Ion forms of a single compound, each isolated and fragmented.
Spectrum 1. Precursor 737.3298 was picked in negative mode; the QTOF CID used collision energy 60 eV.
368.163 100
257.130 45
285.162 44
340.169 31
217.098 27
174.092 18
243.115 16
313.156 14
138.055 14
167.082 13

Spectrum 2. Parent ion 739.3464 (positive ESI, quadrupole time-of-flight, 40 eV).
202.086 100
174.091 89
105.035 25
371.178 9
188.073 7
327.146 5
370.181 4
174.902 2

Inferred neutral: 369.1685 from 737.3298 as [2M-H]-; 369.1696 from 739.3464 as [2M+H]+
Formula	C20H23N3O4
Fragments	from the [2M-H]- precursor, 368.163 C20H22N3O4-; 285.162 C17H21N2O2-; 257.130 C15H17N2O2-; 217.098 C12H13N2O2-; 174.092 C11H12NO-
Smiles	O=C(C1CCCN1C(=O)c1ccccc1)N1CCC(c2cc(O)no2)CC1
